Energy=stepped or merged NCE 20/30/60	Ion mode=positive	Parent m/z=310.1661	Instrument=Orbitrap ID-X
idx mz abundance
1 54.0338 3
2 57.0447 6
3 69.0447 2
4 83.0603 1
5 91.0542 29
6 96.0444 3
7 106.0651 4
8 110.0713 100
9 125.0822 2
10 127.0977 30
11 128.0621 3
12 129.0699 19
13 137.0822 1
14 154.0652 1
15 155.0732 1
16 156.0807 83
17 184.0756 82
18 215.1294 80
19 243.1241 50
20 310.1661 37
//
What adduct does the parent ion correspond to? [M+H]+
Monoisotopic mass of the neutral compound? 309.1590
Which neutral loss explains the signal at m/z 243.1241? C4H5N
Do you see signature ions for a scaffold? 91.0542 = benzyl/tropylium
Provide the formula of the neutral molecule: C17H19N5O
What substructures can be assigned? amide; benzene ring
Structure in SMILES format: Cn1cnc(CCNC(=O)C(c2ccccc2)n2cccc2)n1
